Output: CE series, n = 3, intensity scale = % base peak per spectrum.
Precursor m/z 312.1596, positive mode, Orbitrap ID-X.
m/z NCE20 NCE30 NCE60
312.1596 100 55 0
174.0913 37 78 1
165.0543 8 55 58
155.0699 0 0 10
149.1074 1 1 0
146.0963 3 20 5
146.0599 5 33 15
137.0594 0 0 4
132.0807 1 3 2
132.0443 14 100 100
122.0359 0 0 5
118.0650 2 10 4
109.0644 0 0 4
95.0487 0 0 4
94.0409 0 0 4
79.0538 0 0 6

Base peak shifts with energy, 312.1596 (C19H22NO3+) first, then 132.0443 (C8H6NO+) at the top of the ramp.
What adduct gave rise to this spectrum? [M+H]+. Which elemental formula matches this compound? C19H21NO3. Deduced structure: COc1ccc(C(=O)N2CCCCc3ccccc32)cc1OC. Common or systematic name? 1-(3,4-dimethoxybenzoyl)-2,3,4,5-tetrahydro-1H-1-benzazepine.
